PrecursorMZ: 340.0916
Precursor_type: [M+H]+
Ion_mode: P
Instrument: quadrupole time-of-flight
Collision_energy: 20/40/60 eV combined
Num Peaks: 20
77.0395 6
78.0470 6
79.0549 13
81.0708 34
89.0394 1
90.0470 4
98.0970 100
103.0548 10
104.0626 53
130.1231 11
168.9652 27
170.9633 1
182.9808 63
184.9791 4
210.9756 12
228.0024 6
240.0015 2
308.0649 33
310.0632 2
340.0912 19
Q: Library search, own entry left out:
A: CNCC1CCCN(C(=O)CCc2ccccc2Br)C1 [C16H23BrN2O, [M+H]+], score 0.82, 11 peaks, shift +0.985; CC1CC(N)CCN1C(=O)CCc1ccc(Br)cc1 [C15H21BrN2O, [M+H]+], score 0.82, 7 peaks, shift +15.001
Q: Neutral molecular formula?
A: C16H22BrNO2
Q: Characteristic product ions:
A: 77.0395 = phenyl
Q: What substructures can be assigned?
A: amide, methoxy, benzene ring, aryl bromide
Q: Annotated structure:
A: COCC1(CNC(=O)CCc2ccccc2Br)CCC1
Q: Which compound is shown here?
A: 3-(2-bromophenyl)-N-{[1-(methoxymethyl)cyclobutyl]methyl}propanamide
